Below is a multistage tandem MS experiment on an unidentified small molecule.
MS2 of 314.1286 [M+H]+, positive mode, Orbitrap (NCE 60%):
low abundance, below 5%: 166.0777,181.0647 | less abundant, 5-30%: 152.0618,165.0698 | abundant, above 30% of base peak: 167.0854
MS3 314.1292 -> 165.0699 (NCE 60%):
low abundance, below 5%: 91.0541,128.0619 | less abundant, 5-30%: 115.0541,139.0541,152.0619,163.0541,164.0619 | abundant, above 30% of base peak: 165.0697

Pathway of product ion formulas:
C20H16N3O+ -(C7H7N3O)-> C13H9+
Top-ranked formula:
C20H15N3O
Assigned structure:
O=C(Cn1nnc2ccccc21)c1ccc(-c2ccccc2)cc1
